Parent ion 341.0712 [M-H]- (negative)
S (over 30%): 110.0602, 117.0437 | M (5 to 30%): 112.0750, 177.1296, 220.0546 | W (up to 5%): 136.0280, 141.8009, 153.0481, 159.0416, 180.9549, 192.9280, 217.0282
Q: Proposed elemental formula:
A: C15H16ClFN2O4
Q: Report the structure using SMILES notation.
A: CNC(=O)C1CCC(C(=O)O)N(C(=O)c2cc(F)cc(Cl)c2)C1
Q: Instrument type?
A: Bruker timsTOF Pro 2
Q: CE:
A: 60 eV
Q: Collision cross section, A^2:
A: 257.5
